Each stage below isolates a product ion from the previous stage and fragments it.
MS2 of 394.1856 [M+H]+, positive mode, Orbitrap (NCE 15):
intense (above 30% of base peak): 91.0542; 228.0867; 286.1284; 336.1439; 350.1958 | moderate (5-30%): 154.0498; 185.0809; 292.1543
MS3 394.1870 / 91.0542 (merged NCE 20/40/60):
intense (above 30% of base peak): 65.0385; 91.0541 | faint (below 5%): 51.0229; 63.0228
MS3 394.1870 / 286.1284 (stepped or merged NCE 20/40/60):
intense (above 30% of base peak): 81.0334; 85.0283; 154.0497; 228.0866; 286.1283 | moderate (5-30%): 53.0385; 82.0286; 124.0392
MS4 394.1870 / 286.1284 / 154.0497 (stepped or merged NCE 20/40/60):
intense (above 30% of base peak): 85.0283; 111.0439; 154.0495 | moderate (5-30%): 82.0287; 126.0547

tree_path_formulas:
C20H28NO7+, minus C13H21NO7 gives C7H7+
C20H28NO7+, minus C7H8O gives C13H20NO6+, minus C6H12O3 gives C7H8NO3+
Give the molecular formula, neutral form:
C20H27NO7
Output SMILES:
CCOC(=O)COC1CC(NC(=O)OCc2ccccc2)C2OC(C)(C)OC12
